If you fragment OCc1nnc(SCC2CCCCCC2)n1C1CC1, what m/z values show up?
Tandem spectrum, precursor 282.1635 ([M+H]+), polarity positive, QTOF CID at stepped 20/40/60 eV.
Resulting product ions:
69.0702 | 3
83.9904 | 3
95.0611 | 6
96.0686 | 5
114.0129 | 6
127.0332 | 3
154.0441 | 23
172.0548 | 62
174.0511 | 3
282.1640 | 100
